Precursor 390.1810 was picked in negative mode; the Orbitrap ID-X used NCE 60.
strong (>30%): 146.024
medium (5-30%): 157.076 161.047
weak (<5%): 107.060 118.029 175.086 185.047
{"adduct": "[M-H]-", "candidate_formulas": "C18H26ClN7O (-1.2 ppm), C23H25N3O3 (-3.4 ppm), C19H29N5S2 (+4.7 ppm); 39 CHNOPSFCl formulas within 5 ppm", "formula": "C23H25N3O3", "fragments": "157.076 C10H9N2-", "smiles": "CCC1=Nc2ccccc2N=C(NC(=O)C2CC2)C1c1ccc(OC)c(OC)c1", "name": "N-[3-(3,4-dimethoxyphenyl)-4-ethyl-3H-1,5-benzodiazepin-2-yl]cyclopropanecarboxamide"}
